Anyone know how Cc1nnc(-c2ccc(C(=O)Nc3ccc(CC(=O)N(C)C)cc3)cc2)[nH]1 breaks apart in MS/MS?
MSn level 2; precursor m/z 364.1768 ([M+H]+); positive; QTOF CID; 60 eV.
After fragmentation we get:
"mass/charge","Rel. Int.","Annotation"
"186.067","46","C10H8N3O+"
"160.085","2",""
"158.072","100","C9H8N3+"
"132.045","3","C8H6NO+"
"131.061","8","C8H7N2+"
"130.066","5","C9H8N+"
"117.045","19",""
"104.050","3","C7H6N+"
"103.055","5","C8H7+"
"90.035","14","C6H4N+"
"77.039","2","C6H5+"
